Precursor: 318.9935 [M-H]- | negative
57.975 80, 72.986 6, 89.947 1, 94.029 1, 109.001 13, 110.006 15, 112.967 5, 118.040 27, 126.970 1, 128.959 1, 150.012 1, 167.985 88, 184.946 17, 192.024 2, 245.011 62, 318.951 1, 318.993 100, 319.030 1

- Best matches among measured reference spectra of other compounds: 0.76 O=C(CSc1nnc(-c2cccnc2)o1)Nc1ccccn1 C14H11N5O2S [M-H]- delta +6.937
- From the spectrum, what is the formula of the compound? C10H7F3N4OS2
- Unsaturation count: 8
- Annotation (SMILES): O=C(CSc1ccccn1)Nc1nnc(C(F)(F)F)s1
- Instrument: Orbitrap ID-X
- CE: merged NCE 20/30/60
